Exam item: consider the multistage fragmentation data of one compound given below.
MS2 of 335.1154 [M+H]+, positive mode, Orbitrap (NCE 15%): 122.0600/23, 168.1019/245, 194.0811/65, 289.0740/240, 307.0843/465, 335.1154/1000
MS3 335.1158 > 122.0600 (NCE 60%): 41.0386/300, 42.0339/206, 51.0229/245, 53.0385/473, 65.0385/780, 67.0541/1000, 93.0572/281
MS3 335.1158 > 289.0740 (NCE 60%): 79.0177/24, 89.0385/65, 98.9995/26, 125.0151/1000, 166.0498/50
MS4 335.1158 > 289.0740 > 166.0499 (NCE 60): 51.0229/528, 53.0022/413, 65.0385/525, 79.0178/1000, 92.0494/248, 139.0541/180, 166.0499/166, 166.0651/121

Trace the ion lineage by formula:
C17H20ClN2O3+ -(C10H12ClNO2)-> C7H8NO+
C17H20ClN2O3+ -(C2H6O)-> C15H14ClN2O2+
{"formula": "C17H19ClN2O3", "smiles": "CCOC(=O)c1[nH]c(C)c(C(=O)NCc2cccc(Cl)c2)c1C"}
